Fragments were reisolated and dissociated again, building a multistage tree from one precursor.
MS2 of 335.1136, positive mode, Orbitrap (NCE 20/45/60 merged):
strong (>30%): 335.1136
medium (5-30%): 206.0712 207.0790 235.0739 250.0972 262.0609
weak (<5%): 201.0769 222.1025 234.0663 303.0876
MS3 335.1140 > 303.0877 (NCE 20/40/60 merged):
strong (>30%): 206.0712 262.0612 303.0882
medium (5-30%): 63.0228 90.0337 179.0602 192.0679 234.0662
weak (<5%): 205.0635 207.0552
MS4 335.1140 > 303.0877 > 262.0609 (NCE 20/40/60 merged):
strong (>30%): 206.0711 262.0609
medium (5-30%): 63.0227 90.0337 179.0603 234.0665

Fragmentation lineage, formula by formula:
C18H15N4O3+ -(CH4O)-> C17H11N4O2+ -(C2H3N)-> C15H8N3O2+
Which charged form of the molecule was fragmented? [M+H]+. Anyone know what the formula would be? C18H14N4O3. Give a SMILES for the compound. COC(=O)c1ccc(Oc2nc3ccccc3n3c(C)nnc23)cc1.
